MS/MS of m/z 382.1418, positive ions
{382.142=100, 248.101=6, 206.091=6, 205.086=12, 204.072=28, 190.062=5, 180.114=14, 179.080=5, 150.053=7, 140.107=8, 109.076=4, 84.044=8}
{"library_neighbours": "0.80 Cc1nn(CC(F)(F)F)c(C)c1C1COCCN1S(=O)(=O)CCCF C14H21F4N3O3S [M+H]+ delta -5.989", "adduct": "[M+H]+", "formula": "C15H22F3N3O3S", "smiles": "Cc1nn(CC(F)(F)F)c(C)c1C1COCCN1S(=O)(=O)C1(C)CC1", "instrument": "Bruker timsTOF Pro 2", "collision_energy": "stepped 20/40/60 eV", "ccs": "179.3"}
